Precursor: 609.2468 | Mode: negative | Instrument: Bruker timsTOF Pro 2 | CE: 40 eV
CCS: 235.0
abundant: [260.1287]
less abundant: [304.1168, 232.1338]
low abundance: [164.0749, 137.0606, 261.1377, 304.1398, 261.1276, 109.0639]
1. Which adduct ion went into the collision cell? [2M-H]-
2. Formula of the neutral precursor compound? C16H19NO5
3. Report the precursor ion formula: C32H37N2O10-
4. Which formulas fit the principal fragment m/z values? 304.1168 C16H18NO5-, 260.1287 C15H18NO3-, 232.1338 C14H18NO2-
5. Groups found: carboxylic acid, amide, furan
6. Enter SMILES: O=C(O)C1c2ccoc2CCN1C(=O)C1OCC2CCCC21
